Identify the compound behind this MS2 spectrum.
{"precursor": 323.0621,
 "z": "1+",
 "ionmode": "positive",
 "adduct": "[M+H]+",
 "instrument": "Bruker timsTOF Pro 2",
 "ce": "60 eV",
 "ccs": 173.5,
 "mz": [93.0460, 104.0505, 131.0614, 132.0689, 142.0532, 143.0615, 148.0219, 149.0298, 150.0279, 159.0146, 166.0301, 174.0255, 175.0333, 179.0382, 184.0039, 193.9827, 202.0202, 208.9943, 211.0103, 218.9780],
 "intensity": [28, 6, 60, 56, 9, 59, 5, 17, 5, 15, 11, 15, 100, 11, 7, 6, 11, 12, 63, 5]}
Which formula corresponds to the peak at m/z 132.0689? C8H8N2+. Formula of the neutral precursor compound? C15H15ClN2O2S. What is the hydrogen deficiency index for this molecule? 9. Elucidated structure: O=C(Nc1cccnc1-c1ccc(Cl)s1)C1CCOCC1.
